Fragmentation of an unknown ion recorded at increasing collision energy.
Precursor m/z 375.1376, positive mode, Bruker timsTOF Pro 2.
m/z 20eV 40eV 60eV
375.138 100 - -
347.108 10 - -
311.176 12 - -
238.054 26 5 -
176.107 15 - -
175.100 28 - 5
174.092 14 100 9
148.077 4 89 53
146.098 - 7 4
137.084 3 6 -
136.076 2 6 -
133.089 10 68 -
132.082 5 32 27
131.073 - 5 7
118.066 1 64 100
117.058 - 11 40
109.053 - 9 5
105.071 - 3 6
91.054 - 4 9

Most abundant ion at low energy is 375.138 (C19H23N2O4S+); at high energy it is 118.066 (C8H8N+).
Adduct	[M+H]+
Fragments	238.054 C11H12NO3S+, 176.107 C11H14NO+, 175.100 C11H13NO+, 174.092 C11H12NO+, 148.077 C9H10NO+, 133.089 C9H11N+, 132.082 C9H10N+, 118.066 C8H8N+
Formula	C19H22N2O4S
Smiles	CCOc1cccc(NS(=O)(=O)c2ccc3c(c2)CC(C)N3C(C)=O)c1
Name	1-acetyl-N-(3-ethoxyphenyl)-2-methyl-2,3-dihydro-1H-indole-5-sulfonamide
